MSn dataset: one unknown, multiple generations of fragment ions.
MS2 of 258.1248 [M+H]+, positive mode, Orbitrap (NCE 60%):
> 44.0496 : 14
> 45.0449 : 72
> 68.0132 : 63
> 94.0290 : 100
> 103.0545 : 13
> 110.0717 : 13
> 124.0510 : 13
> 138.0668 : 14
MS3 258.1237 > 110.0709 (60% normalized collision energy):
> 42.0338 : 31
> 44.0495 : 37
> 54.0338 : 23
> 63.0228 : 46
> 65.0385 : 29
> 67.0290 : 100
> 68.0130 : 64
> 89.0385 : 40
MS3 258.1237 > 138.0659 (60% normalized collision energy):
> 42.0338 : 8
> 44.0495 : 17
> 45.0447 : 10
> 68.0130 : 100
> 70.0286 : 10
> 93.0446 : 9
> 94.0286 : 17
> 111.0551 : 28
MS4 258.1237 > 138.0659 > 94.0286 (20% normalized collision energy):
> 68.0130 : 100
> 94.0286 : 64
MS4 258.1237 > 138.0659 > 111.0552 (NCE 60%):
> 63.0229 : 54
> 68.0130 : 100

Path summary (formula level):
C14H16N3O2+ -(C9H8O2)-> C5H8N3+
C14H16N3O2+ -(C8H8O)-> C6H8N3O+ -(CH4N2)-> C5H4NO+
C14H16N3O2+ -(C8H8O)-> C6H8N3O+ -(CHN)-> C5H7N2O+
Deduce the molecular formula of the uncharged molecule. C14H15N3O2
Propose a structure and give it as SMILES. O=c1cc(N2CCOC(c3ccccc3)C2)nc[nH]1
